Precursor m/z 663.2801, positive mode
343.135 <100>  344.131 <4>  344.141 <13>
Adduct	[2M+Na]+
Formula	C16H18F2N4O
Instrument	Bruker timsTOF Pro 2
Collision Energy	20 eV
Ccs	239.1
